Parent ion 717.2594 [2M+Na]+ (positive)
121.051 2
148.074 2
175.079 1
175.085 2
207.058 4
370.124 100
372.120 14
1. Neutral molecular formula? C14H25N3O3S2
2. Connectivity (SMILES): C1CCCN1C(=O)C1CSCN1S(=O)(=O)N1CCCCC1C
3. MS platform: Bruker timsTOF Pro 2
4. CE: 60 eV
5. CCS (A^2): 262.6
